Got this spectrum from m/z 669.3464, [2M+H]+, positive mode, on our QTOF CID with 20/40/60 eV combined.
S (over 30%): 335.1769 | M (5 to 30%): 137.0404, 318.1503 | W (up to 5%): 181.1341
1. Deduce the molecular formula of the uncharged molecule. C18H23FN2O3
2. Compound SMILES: Cc1cccc(C(=O)N2CCC(C3OCCC3C(N)=O)CC2)c1F
